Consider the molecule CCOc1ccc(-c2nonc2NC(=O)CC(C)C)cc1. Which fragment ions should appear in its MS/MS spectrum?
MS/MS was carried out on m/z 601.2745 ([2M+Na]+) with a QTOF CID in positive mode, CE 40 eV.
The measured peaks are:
312.133 100
149.069 23
186.054 8
Ion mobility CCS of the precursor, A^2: 267.2
